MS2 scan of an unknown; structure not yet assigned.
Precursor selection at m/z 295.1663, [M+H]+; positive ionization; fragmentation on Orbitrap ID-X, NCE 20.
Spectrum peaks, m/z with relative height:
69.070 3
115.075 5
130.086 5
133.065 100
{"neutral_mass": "294.1580", "precursor_ion": "C15H23N2O4+", "formula": "C15H22N2O4", "rdbe": "6", "smiles": "Cc1cc(C)cc(C(=O)NOCCCCCC(=O)NO)c1"}
